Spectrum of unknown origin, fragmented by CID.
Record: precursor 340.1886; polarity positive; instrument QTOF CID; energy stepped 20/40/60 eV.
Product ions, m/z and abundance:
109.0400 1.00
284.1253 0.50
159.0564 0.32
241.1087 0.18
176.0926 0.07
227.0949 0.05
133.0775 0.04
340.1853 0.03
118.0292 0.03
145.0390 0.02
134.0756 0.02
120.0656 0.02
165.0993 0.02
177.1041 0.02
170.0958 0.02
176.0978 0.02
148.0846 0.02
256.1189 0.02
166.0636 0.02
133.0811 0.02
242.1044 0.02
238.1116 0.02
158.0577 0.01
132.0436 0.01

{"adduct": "[M+H]+", "neutral_mass": "339.1808", "formula": "C17H21N7O", "smiles": "Cc1cc(C(=O)Nc2cccc(-c3nnnn3C)c2)nn1C(C)(C)C"}
